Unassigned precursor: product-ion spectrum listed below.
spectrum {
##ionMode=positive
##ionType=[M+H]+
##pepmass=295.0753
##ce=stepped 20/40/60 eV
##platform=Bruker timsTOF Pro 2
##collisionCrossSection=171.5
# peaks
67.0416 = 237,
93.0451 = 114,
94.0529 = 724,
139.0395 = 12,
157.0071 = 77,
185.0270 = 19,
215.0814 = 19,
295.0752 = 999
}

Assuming [M+H]+, subtracting the adduct gives 295.0753 - 1.0073 = 294.0680 Da for the neutral.
Accurate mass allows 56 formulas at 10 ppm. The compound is C13H14N2O4S (+2.0 ppm, 8 rings plus double bonds).
Consistent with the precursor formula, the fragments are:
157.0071 C5H5N2O2S+, loss of C8H10O2
94.0529 C5H6N2+, loss of C8H9O4S
93.0451 C5H5N2+, loss of C8H10O4S
Cleaved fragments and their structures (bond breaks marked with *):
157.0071 *S(=O)(=O)Nc1cccnc1
94.0529 *Nc1cccnc1
93.0451 *Nc1cccnc1
The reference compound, c1ccncc1NS(=O)(=O)c1ccc(OC)c(OC)c1, has the formula C13H14N2O4S.
